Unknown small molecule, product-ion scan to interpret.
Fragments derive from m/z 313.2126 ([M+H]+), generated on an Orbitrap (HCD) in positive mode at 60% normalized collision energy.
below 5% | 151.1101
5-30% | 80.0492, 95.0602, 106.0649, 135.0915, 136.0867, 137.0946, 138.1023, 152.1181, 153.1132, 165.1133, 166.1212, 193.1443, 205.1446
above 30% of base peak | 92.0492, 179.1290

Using [M+H]+, the arithmetic 313.2126 - 1.0073 gives 312.2053 Da for M.
Of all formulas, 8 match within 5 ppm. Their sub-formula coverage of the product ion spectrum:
C9H28N8O2S -0.9 ppm, 0%
C16H28N2O4 +1.3 ppm, 29%
C17H24N6 -3.0 ppm, 100%
C19H27F3 -3.7 ppm, 0%
C10H29N6O3P +4.6 ppm, 7%
Flag: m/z 179.1290 has no C16H28N2O4-derived formula; C17H24N6 gives C9H15N4+.
best_formula=C17H24N6 ppm_error=-3.0 rdbe=9
Breaking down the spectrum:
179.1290 C9H15N4+, loss of C8H10N2
166.1212 C8H14N4+, loss of C9H11N2
165.1133 C8H13N4+, loss of C9H12N2
137.0946 C7H11N3+, loss of C10H14N3
136.0867 C7H10N3+, loss of C10H15N3
135.0915 C8H11N2+, loss of C9H14N4
106.0649 C7H8N+, loss of C10H17N5
95.0602 C5H7N2+, loss of C12H18N4
92.0492 C6H6N+, loss of C11H19N5
Compound: N,N,4-trimethyl-6-{4-[(pyridin-4-yl)methyl]piperazin-1-yl}pyrimidin-2-amine. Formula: C17H24N6. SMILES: Cc1cc(N2CCN(Cc3ccncc3)CC2)nc(N(C)C)n1.
